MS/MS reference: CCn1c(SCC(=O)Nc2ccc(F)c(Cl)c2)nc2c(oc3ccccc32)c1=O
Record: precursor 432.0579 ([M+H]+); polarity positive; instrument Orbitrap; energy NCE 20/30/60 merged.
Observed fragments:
peaks:
- {m_z: 287.049, intensity: 100.0}
- {m_z: 190.050, intensity: 59.9}
- {m_z: 172.039, intensity: 26.0}
- {m_z: 259.017, intensity: 19.4}
- {m_z: 231.022, intensity: 16.3}
- {m_z: 432.058, intensity: 5.2}
- {m_z: 201.996, intensity: 3.7}
- {m_z: 203.045, intensity: 2.6}
